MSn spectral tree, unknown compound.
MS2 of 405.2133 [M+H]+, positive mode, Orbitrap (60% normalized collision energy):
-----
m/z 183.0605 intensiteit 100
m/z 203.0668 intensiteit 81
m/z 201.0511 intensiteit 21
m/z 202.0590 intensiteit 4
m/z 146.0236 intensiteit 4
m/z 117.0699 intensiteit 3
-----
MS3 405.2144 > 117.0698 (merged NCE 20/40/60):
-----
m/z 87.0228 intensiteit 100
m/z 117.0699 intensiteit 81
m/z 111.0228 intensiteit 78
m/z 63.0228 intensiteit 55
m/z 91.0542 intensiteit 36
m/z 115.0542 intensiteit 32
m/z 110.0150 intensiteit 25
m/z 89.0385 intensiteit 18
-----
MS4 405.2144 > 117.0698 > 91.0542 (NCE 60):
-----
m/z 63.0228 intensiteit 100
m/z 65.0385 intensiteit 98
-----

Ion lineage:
C26H27F2N2+ -(C17H18F2N2)-> C9H9+ -(C2H2)-> C7H7+
formula: C26H26F2N2
class: Benzene and substituted derivatives / Diphenylmethanes
name: flunarizine
smiles: Fc1ccc(C(c2ccc(F)cc2)N2CCN(CC=Cc3ccccc3)CC2)cc1
